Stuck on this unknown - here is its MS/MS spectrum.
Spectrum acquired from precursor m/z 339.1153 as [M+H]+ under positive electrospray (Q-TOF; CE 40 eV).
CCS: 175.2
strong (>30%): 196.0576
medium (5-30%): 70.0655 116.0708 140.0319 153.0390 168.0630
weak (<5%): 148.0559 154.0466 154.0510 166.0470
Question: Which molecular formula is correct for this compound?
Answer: C16H16F2N2O4
Question: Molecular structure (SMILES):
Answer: c1(N2CCC(C(=O)N3CCCC3C(=O)O)C2=O)ccc(F)c(F)c1
